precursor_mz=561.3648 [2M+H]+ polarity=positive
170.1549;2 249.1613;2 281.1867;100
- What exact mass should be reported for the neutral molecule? 280.1787
- Deduce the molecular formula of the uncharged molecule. C15H24N2O3
- Contained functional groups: amide; lactam; methoxy
- 2D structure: COCCN(CC1CC=CCC1)C(=O)C1CCC(=O)N1
- Which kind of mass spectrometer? Bruker timsTOF Pro 2
- Energy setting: 20 eV
- CCS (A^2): 230.2
